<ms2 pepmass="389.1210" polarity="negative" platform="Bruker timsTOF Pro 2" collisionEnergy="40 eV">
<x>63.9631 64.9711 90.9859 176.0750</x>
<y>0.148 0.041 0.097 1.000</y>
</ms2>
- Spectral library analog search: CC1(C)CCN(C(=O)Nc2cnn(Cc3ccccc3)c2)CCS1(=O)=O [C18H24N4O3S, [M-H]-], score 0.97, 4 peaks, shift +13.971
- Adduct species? [M+HCOO]-
- Candidate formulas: C15H24N2O3S2 (-0.1 ppm), C10H16F4N6O3 (+2.3 ppm), C11H20N8OS2 (+7.7 ppm), C14H27Cl2FN2S (-8.2 ppm); 78 CHNOPSFCl formulas within 10 ppm
- Provide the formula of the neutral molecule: C15H24N2O3S2
- Formula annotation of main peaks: 176.0750 C7H14NO2S-, 90.9859 C2H3O2S-, 64.9711 HO2S-, 63.9631 O2S-
- Which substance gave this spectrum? 7,7-dimethyl-1,1-dioxo-N-[1-(thiophen-2-yl)propan-2-yl]-1lambda6,4-thiazepane-4-carboxamide
- Structure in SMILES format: CC(Cc1cccs1)NC(=O)N1CCC(C)(C)S(=O)(=O)CC1
